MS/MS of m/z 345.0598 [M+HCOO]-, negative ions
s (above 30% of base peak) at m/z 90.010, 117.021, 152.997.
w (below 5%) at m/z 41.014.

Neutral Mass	300.0625
Candidate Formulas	C12H13F5OS (+2.9 ppm), C12H8N6O4 (+3.0 ppm), C11H13ClN4O4 (-3.1 ppm), C11H19Cl2FN2S (-4.7 ppm); 30 CHNOPSFCl formulas within 5 ppm
Formula	C11H13ClN4O4
Smiles	CC1(O)C(O)C(CO)OC1n1cnc2c(Cl)ncnc21
Instrument	Orbitrap ID-X, MSn scans merged into one pseudo-MS2
Collision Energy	stepped or merged NCE 15/20/40/60
